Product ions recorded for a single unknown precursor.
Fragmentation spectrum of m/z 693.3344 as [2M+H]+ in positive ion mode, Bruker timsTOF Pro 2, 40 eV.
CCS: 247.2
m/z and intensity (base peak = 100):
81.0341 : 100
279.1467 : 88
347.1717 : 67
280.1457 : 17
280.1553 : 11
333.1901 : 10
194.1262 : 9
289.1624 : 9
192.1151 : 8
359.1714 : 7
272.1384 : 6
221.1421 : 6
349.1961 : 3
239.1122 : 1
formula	C17H22N4O4
smiles	Cn1c(C2C(C3CC3)CCN2C(=O)COCc2ccco2)n[nH]c1=O
